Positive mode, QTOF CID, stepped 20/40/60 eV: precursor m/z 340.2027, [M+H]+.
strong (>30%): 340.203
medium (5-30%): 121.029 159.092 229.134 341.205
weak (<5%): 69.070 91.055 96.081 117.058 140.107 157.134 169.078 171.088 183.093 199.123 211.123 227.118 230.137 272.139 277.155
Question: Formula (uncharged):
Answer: C20H25N3O2
Question: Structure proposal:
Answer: Cc1ccccc1-n1nccc1C1OCCC1C(=O)NC(C)C1CC1
